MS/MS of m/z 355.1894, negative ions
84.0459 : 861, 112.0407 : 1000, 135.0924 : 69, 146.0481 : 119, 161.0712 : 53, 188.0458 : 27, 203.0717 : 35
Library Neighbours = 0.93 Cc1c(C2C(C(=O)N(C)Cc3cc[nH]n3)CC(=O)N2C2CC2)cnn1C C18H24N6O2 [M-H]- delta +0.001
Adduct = [M-H]-
Formula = C18H24N6O2
Precursor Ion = C18H23N6O2-
Fragments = 135.0924 C8H11N2-; 112.0407 C5H6NO2-; 84.0459 C4H6NO-
Smiles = Cc1c(C2C(C(=O)N(C)Cc3ncc[nH]3)CC(=O)N2C2CC2)cnn1C
Instrument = Bruker timsTOF Pro 2
Collision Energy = 60 eV
Ccs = 183.0
